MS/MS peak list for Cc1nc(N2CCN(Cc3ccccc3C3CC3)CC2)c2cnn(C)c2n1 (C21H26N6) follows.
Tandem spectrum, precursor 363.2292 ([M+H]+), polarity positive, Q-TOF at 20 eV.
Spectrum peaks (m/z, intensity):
above 30% of base peak	363.230,190.109,131.086
5-30%	216.124
below 5%	231.135,218.140,200.144,91.055
